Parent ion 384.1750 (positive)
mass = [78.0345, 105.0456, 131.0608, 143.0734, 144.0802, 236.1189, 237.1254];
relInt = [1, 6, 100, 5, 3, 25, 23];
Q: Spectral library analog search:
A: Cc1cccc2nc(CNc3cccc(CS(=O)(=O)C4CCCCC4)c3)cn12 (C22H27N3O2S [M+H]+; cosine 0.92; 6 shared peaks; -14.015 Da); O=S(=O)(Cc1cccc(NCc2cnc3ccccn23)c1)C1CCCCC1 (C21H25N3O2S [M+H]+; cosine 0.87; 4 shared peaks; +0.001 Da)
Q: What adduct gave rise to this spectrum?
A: [M+H]+
Q: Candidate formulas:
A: C21H25N3O2S (+2.5 ppm), C15H27F2N3O4S (-3.4 ppm), C13H30ClN7S2 (-4.0 ppm), C15H27ClF5NO2 (+7.0 ppm); 80 CHNOPSFCl formulas within 10 ppm
Q: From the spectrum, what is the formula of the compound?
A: C21H25N3O2S
Q: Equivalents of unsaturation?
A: 11
Q: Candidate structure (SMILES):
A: O=S(=O)(Cc1cccc(NCc2cn3ccccc3n2)c1)C1CCCCC1
Q: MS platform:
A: Bruker timsTOF Pro 2
Q: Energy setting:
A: 40 eV
Q: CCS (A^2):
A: 188.8
